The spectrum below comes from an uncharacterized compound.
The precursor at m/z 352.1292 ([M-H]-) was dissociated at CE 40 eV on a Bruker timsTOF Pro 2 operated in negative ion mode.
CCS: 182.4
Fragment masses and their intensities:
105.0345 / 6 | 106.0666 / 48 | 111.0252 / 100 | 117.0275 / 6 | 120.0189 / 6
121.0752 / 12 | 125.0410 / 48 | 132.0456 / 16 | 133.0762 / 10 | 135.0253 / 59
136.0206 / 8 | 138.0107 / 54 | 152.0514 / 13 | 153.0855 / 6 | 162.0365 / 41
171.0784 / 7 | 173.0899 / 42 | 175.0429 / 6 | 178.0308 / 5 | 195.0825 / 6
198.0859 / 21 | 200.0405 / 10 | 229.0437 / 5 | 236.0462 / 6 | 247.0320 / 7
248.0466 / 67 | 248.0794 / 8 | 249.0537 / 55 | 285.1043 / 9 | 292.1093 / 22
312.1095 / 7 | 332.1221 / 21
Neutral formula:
C17H18F3N3O2
Tentative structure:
c1nn(CC(C)C)c(C(F)F)c1C(=O)NC1COc2cccc(F)c21
